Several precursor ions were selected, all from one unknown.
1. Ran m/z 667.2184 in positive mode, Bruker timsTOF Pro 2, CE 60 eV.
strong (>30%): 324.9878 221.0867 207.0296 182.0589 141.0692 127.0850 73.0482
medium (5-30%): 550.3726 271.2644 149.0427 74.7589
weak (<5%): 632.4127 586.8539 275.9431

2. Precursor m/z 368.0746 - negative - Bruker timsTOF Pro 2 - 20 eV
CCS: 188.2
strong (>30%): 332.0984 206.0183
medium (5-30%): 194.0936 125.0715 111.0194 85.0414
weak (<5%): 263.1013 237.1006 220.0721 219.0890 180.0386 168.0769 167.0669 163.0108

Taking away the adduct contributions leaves 333.1056 from 667.2184 as [2M+H]+; 333.1052 from 368.0746 as [M+Cl]-.
{"formula": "C12H14F3N5O3", "fragments": "from the [2M+H]+ precursor, 127.0850 C6H11N2O+", "smiles": "N(C(=O)Nc1cc(C(C)C)on1)C(C)c1nc(C(F)(F)F)no1", "name": "3-[5-(propan-2-yl)-1,2-oxazol-3-yl]-1-{1-[3-(trifluoromethyl)-1,2,4-oxadiazol-5-yl]ethyl}urea"}
